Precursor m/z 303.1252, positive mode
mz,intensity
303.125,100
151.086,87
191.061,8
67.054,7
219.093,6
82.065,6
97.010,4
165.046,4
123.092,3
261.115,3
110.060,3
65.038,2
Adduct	[M+H]+
Formula	C15H15FN4O2
Smiles	Cc1nnc(C2CCCN(c3nc4ccc(F)cc4o3)C2)o1
Instrument	Orbitrap ID-X
Collision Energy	stepped or merged NCE 20/45/60
